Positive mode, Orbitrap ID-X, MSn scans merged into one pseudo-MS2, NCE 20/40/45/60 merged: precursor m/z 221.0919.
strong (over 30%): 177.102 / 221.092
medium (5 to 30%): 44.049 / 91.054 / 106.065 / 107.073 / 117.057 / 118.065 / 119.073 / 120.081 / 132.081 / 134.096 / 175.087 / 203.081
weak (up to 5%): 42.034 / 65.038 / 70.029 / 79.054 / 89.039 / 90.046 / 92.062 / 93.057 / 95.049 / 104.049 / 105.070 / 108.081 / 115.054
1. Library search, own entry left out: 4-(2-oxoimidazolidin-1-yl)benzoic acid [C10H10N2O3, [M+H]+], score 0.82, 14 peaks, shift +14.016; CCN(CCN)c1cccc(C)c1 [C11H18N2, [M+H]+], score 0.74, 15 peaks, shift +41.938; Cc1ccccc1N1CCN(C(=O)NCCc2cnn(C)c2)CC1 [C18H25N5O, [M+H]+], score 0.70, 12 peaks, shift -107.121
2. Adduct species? [M+H]+
3. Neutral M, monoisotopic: 220.0848
4. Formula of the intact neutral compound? C11H12N2O3
5. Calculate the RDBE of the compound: 7
6. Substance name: 3-methyl-4-(2-oxoimidazolidin-1-yl)benzoic acid
7. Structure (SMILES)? Cc1cc(C(=O)O)ccc1N1CCNC1=O
